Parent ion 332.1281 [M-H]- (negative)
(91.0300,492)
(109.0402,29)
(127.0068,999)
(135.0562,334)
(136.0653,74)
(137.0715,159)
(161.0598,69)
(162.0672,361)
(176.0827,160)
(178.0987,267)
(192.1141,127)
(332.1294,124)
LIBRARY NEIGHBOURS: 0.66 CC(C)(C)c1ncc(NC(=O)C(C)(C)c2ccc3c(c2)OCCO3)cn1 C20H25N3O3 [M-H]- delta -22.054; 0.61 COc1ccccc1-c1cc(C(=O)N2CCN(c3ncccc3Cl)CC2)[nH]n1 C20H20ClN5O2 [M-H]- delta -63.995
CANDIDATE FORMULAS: C16H20ClN5O (-0.8 ppm), C11H22F3N3O3S (+5.9 ppm), C22H17F2N (+7.4 ppm); 53 CHNOPSFCl formulas within 10 ppm
FORMULA: C16H20ClN5O
FRAGMENTS: 178.0987 C9H12N3O-, 162.0672 C8H8N3O-, 135.0562 C7H7N2O-, 127.0068 C5H4ClN2-, 91.0300 C5H3N2-
SMILES: c1c(C)nc(C(C)N2CCN(c3ncccc3Cl)CC2)nc1O
INSTRUMENT: Bruker timsTOF Pro 2
COLLISION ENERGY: 40 eV
CCS: 186.0
